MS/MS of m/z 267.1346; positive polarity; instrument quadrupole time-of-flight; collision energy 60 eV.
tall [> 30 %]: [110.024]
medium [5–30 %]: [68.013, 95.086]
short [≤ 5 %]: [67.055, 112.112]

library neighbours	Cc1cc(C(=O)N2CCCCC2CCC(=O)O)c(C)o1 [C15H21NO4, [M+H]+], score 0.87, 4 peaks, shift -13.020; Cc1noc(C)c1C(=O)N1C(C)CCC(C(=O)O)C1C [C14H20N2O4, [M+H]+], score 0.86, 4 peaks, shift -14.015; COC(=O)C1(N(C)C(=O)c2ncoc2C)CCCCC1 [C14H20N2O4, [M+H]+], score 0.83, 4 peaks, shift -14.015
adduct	[M+H]+
candidate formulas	C13H18N2O4 (+2.5 ppm), C14H14N6 (-2.5 ppm), C14H19FN2S (+7.6 ppm); 17 CHNOPSFCl formulas within 10 ppm
formula	C13H18N2O4
fragments	110.024 C5H4NO2+, 95.086 C7H11+, 68.013 C3H2NO+, 67.055 C5H7+
rdbe	6
name	4-methyl-1-(5-methyl-1,3-oxazole-4-amido)cyclohexane-1-carboxylic acid
smiles	Cc1ocnc1C(=O)NC1(C(=O)O)CCC(C)CC1
